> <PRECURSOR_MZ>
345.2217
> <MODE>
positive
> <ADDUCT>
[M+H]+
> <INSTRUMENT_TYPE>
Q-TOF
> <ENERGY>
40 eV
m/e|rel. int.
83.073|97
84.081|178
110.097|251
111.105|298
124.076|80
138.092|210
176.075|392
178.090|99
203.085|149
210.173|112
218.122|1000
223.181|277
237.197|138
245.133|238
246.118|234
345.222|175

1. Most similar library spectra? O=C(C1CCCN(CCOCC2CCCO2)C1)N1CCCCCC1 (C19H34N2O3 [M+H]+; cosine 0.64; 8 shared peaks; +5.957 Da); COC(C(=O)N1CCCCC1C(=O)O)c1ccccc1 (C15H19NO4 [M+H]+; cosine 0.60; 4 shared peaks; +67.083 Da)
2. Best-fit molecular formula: C17H32N2O3S
3. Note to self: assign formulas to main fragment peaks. 246.118 C11H20NO3S+; 245.133 C11H21N2O2S+; 223.181 C13H23N2O+; 218.122 C10H20NO2S+; 176.075 C7H14NO2S+; 138.092 C8H12NO+; 111.105 C7H13N+; 110.097 C7H12N+
4. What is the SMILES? O=S(=O)(CCN1CCCC(C(=O)NC2CCCCC2)C1)C(C)C
5. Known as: N-cyclohexyl-1-[2-(propane-2-sulfonyl)ethyl]piperidine-3-carboxamide
